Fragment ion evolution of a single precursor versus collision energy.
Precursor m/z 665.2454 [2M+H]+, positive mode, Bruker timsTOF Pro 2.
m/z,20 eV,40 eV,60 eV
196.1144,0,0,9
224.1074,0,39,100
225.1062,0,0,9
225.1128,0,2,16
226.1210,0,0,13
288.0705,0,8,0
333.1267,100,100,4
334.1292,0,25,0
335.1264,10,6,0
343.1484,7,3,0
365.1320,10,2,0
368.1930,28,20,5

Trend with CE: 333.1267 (C17H21N2O3S+) dominant early, 224.1074 (C15H14NO+) dominant late.
{"formula": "C17H20N2O3S", "smiles": "CCNS(=O)(=O)c1ccc(CC(=O)Nc2ccccc2C)cc1"}
